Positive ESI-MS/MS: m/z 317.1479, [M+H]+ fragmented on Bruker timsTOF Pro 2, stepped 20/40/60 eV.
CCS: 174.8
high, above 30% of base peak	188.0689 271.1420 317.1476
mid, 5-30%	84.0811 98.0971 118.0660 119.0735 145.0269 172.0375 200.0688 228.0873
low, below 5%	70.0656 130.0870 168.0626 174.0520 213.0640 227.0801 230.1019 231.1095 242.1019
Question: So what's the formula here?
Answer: C15H19F3N2O2
Question: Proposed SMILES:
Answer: CCC(C(=O)O)N1CCN(c2ccc(C(F)(F)F)cc2)CC1
Question: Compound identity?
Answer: 2-{4-[4-(trifluoromethyl)phenyl]piperazin-1-yl}butanoic acid
